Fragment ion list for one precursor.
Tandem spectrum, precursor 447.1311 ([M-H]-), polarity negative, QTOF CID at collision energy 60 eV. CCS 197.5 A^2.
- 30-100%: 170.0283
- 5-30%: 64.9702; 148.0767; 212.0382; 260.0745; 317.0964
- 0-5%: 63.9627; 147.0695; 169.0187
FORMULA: C21H22F2N4O3S
SMILES: Cc1ccc(S(=O)(=O)NCc2ccccc2)cc1C(=O)N(C)Cc1nccn1C(F)F
